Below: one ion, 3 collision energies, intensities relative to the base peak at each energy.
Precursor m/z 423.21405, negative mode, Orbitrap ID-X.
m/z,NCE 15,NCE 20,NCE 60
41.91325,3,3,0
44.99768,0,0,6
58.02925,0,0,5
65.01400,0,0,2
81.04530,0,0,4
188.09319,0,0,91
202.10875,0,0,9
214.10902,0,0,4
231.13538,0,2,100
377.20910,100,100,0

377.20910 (C21H25N6O-) dominates at low energy and 231.13538 (C11H15N6-) at high energy.
1. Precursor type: [M+HCOO]-
2. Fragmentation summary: 377.20910 C21H25N6O-, 231.13538 C11H15N6-
3. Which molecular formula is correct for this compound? C21H26N6O
4. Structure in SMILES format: Cc1nc(NCCNC(=O)CCCc2ccccc2)cc(-n2ccnc2C)n1
